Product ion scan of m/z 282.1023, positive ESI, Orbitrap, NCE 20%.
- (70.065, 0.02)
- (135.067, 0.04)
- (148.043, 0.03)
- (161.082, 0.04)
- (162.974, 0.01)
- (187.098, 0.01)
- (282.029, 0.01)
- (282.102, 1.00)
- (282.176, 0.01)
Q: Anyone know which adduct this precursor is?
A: [M+H]+
Q: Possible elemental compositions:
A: C12H21Cl2NO2 (+0.3 ppm), C11H21ClNO3P (+0.9 ppm), C11H15N5O2S (+1.3 ppm), C8H16FN5O3S (-2.7 ppm), C9H20N3O3PS (-4.5 ppm); 10 CHNOPSFCl formulas within 5 ppm
Q: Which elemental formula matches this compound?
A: C11H15N5O2S
Q: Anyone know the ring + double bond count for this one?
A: 7
Q: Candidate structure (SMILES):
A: CS(=O)(=O)NC1CC(Nc2ncnc3[nH]ccc23)C1
